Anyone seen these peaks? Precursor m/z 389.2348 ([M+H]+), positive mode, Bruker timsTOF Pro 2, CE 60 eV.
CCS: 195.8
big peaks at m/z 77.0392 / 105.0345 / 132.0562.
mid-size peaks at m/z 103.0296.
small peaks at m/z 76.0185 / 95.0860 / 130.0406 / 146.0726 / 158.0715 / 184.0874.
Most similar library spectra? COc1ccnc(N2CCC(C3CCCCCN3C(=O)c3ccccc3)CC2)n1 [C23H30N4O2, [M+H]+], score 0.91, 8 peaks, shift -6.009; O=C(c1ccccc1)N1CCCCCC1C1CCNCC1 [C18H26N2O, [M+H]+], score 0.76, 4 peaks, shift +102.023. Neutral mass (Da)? 388.2263. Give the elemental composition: C24H28N4O. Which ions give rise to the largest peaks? 146.0726 C8H8N3+, 132.0562 C7H6N3+, 105.0345 C7H5O+, 103.0296 C6H3N2+, 77.0392 C6H5+. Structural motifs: amide; nitrile; benzene ring; pyridine; piperidine. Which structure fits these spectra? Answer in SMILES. N#Cc1ccc(N2CCC(C3CCCCCN3C(=O)c3ccccc3)CC2)nc1.
